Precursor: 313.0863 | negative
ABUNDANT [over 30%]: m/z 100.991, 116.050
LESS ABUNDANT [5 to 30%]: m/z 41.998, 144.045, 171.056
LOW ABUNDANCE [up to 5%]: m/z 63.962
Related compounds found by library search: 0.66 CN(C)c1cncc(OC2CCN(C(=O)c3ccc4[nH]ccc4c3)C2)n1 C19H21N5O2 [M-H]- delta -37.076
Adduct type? [M-H]-
Which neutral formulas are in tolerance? C16H15ClN4O (+0.4 ppm), C12H20ClFO6 (+1.1 ppm), C19H16F2S (-1.6 ppm), C14H19FN2OS2 (+4.1 ppm), C11H15ClF4N4 (+4.6 ppm); 29 CHNOPSFCl formulas within 5 ppm
Molecular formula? C16H15ClN4O
Note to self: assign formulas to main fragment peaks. 116.050 C8H6N-, 100.991 C3H2ClN2-, 41.998 CNO-
Functional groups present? amide, benzene ring, indole, pyrazole, aryl chloride
Structure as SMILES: O=C(c1cc2ccccc2[nH]1)N1CC(Cn2cc(Cl)cn2)C1
MS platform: Orbitrap ID-X
Energy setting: NCE 60%
